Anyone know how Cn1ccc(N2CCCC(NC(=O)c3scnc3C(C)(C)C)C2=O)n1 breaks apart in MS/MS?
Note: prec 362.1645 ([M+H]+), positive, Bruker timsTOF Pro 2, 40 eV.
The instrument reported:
DOMINANT: 140.053 [C7H10NS+] 168.048 [C8H10NOS+]
INTERMEDIATE: 96.081 113.042 150.038 [C8H8NS+] 150.103 [C8H12N3+] 170.046
MINOR: 106.066 107.073 110.072 [C5H8N3+] 126.037 [C6H8NS+] 142.049
CCS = 186.9
